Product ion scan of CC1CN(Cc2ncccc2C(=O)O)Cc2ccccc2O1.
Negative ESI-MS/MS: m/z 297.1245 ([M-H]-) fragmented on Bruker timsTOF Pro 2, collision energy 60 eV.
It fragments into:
"M/Z","I(rel) [%]"
"78.035","4"
"92.051","100"
"93.036","5"
"106.043","18"
"107.050","64"
"117.045","3"
"147.081","3"
Ion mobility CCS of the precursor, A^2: 171.1
